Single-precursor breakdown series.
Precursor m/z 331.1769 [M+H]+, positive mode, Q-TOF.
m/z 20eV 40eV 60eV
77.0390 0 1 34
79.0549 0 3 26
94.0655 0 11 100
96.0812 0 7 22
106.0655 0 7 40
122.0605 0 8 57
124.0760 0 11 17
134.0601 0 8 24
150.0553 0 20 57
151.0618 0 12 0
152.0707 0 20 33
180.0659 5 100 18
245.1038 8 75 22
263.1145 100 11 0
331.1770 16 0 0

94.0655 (C6H8N+) becomes the base peak at high energy, while 263.1145 (C12H15N4O3+) holds that role at low energy.
Determine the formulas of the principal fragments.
263.1145 C12H15N4O3+, 245.1038 C12H13N4O2+, 180.0659 C9H10NO3+, 152.0707 C8H10NO2+, 151.0618 C6H7N4O+, 150.0553 C8H8NO2+, 134.0601 C8H8NO+, 124.0760 C7H10NO+
Chemical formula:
C17H22N4O3
Candidate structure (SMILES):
CC(C1CC1)n1nccc1NC(=O)c1coc(C2CCOCC2)n1
